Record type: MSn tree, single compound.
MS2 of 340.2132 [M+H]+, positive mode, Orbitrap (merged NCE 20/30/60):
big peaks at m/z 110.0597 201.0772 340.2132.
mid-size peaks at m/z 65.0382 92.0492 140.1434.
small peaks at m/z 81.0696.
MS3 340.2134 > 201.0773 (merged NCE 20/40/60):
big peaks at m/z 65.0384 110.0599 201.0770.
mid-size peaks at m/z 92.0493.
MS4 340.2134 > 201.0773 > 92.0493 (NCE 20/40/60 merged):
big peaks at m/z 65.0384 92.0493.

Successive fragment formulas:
C19H26N5O+ -(C9H17N)-> C10H9N4O+ -(C4H3N3O)-> C6H6N+
What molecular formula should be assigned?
C19H25N5O
Putative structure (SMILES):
C(=O)(Nc1cnn(Cc2ccccn2)c1)N1CCC(C)C2(CCC2)C1
